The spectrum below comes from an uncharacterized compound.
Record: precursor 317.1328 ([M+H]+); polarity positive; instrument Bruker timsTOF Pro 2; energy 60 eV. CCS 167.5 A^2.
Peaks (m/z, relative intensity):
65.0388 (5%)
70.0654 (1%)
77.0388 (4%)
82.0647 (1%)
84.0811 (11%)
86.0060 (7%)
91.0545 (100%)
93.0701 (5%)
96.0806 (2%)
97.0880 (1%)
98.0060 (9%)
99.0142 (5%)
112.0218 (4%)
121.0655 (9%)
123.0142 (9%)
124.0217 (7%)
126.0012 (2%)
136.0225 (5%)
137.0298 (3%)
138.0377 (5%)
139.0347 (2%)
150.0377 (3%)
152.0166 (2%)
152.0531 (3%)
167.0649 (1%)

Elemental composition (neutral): C17H20N2O2S
Does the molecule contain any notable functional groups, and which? amide, benzene ring, piperidine, thiazole
Resolved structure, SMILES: Cc1ccccc1OCC(=O)N1CCCCC1c1nccs1
What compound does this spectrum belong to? 2-(2-methylphenoxy)-1-[2-(1,3-thiazol-2-yl)piperidin-1-yl]ethan-1-one
